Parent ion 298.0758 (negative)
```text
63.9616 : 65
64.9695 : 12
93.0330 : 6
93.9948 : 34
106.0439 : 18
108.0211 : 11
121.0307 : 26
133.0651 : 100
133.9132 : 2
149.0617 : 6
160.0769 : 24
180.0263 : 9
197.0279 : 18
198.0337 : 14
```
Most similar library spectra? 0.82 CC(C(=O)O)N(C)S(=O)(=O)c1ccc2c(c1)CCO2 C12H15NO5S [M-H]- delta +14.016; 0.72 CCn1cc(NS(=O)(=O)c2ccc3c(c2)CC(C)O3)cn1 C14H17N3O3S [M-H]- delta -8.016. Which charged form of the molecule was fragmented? [M-H]-. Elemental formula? C13H17NO5S. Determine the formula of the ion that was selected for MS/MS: C13H16NO5S-. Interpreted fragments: 197.0279 C9H9O3S-; 133.0651 C9H9O-; 63.9616 O2S-. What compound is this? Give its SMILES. CC1Cc2cc(S(=O)(=O)N(C)C(C)C(=O)O)ccc2O1. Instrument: Bruker timsTOF Pro 2. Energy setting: 60 eV. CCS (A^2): 168.6.
